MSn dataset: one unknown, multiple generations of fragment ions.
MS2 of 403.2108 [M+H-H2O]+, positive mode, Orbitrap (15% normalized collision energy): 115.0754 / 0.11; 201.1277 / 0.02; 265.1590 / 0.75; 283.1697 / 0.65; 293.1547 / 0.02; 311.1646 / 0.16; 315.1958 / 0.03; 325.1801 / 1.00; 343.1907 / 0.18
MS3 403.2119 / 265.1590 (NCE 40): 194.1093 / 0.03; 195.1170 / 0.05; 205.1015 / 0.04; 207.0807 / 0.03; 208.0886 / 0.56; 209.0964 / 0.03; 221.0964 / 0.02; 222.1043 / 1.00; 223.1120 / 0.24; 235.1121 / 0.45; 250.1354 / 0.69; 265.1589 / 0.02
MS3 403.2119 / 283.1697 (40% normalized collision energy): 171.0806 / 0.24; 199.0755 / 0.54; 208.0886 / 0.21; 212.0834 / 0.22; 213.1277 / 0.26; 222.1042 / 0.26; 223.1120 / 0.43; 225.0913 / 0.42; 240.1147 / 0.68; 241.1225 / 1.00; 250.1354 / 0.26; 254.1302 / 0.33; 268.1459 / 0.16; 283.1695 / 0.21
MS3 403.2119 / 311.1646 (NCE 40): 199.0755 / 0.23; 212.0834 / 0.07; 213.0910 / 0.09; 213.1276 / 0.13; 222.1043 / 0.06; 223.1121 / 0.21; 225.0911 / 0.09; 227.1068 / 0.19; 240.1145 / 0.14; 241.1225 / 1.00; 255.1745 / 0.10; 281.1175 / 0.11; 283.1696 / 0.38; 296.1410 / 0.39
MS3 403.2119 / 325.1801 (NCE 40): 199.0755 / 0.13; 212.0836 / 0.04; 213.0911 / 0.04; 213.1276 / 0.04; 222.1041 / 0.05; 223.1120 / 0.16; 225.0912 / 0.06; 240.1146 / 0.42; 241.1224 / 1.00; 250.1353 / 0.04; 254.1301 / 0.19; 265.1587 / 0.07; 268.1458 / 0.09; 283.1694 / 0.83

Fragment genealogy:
C23H31O6+, minus C4H10O5 gives C19H21O+
C23H31O6+, minus C4H8O4 gives C19H23O2+
C23H31O6+, minus C3H8O3 gives C20H23O3+
C23H31O6+, minus C2H6O3 gives C21H25O3+
Q: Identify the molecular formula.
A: C23H32O7
Q: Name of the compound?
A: Methyl 6-(acetyloxy)-1,7,11-trihydroxyabieta-8(14),9(11),12-trien-18-oate
Q: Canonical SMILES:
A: COC(=O)C1(C)CCC(O)C2(C)c3c(O)cc(C(C)C)cc3C(O)C(OC(C)=O)C12
